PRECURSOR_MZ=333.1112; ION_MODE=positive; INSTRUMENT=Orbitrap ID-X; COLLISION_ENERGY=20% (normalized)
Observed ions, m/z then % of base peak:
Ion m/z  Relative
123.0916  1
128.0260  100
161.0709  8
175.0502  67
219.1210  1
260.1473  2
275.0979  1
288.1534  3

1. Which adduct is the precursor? [M+H]+
2. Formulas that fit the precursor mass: C16H17ClN4O2 (-0.2 ppm), C14H21FN2O2S2 (+3.2 ppm), C15H21ClO6 (+3.8 ppm), C9H14ClFN10O (+4.4 ppm); 40 CHNOPSFCl formulas within 5 ppm
3. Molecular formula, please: C16H17ClN4O2
4. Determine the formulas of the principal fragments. 175.0502 C9H7N2O2+, 128.0260 C6H7ClN+
5. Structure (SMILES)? CN(Cc1cc(Cl)cn1C)C(=O)c1ccc2[nH]c(=O)n(C)c2c1
